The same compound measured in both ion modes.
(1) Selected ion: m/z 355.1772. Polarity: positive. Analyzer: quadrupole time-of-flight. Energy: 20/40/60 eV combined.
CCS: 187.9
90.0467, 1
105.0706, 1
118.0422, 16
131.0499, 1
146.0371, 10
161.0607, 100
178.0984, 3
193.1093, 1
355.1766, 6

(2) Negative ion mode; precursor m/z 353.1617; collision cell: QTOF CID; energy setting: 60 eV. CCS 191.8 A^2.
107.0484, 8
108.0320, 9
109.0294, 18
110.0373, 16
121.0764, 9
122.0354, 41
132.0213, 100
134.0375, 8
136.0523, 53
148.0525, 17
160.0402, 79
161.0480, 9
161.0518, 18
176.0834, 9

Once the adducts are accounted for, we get 354.1699 from 355.1772 as [M+H]+, 354.1690 from 353.1617 as [M-H]-.
{"formula": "C19H22N4O3", "fragments": "from the [M-H]- precursor, 160.0402 C9H6NO2-, 136.0523 C6H6N3O-, 122.0354 C5H4N3O-, 108.0320 C5H4N2O-, 107.0484 C7H7O-", "smiles": "COc1ccc2oc(CNC3CCCN(c4ncc[nH]c4=O)C3)cc2c1", "name": "3-(3-{[(5-methoxy-1-benzofuran-2-yl)methyl]amino}piperidin-1-yl)-1,2-dihydropyrazin-2-one"}
